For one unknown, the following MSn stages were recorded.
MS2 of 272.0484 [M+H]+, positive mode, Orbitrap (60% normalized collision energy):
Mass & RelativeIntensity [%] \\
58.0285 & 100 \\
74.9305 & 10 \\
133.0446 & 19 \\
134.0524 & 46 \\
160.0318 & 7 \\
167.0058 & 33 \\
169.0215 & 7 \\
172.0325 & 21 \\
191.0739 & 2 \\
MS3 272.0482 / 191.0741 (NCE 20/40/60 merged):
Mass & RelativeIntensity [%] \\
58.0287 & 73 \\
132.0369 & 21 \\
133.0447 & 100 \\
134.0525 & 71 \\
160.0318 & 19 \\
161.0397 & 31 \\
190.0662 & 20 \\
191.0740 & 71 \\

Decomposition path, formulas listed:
C12H12ClFNO3+, minus CH2ClO2 gives C11H10FNO+
{"formula": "C12H11ClFNO3", "smiles": "CN1C(=O)CC(C(=O)O)C1c1ccc(Cl)c(F)c1", "name": "2-(4-chloro-3-fluorophenyl)-1-methyl-5-oxopyrrolidine-3-carboxylic acid"}
